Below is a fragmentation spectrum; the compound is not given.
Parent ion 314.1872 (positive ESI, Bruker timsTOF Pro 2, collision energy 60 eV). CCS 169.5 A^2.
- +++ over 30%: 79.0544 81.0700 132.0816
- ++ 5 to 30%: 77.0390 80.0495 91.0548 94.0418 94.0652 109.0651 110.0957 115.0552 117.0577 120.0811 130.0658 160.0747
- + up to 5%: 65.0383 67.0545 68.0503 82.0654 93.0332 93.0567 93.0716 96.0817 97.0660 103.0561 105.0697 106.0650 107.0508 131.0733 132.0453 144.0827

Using [M+H]+, the arithmetic 314.1872 - 1.0073 gives 313.1799 Da for M.
Of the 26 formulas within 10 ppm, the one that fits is C18H23N3O2 (+2.9 ppm, RDBE 9).
Explained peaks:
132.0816 C9H10N+, loss of C9H14N2O2
117.0577 C8H7N+, loss of C10H17N2O2
109.0651 C7H9O+, loss of C11H15N3O
81.0700 C6H9+, loss of C12H15N3O2
79.0544 C6H7+, loss of C12H17N3O2
Explained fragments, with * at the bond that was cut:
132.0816 *C1Cc2ccccc2N(*)C1
79.0544 *c1ccccc1*
Hence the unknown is NC(=O)C1Cc2ccccc2N(C(=O)C2CC23CCNCC3)C1, corresponding to C18H23N3O2.
